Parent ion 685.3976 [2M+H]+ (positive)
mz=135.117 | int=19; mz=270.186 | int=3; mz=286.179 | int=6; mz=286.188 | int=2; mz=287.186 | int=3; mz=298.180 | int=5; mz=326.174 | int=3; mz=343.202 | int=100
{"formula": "C20H26N2O3", "fragments": "343.202 C20H27N2O3+, 298.180 C19H24NO2+, 286.179 C18H24NO2+, 270.186 C18H24NO+, 135.117 C10H15+", "smiles": "c1cc(NC(=O)C23CC4CC(CC(C4)C2)C3)c(C)cc1OCC(N)=O", "instrument": "Bruker timsTOF Pro 2", "collision_energy": "60 eV", "ccs": "273.4"}
